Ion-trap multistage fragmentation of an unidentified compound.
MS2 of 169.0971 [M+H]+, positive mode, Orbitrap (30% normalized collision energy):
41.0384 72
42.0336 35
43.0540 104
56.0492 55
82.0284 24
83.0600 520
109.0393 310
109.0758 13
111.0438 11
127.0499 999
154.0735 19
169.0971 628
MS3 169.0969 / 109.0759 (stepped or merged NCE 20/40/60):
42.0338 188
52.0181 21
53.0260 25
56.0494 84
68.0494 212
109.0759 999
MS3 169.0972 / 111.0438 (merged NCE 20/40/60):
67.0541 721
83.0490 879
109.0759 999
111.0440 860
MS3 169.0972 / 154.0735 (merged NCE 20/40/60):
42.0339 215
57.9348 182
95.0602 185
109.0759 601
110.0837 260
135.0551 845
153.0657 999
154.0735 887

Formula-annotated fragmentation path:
C8H13N2O2+, minus C2H4O2 gives C6H9N2+
C8H13N2O2+, minus C2H6N2 gives C6H7O2+
C8H13N2O2+, minus CH3 gives C7H10N2O2+
Molecular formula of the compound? C8H12N2O2. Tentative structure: CC(C)c1nn(C)cc1C(=O)O.
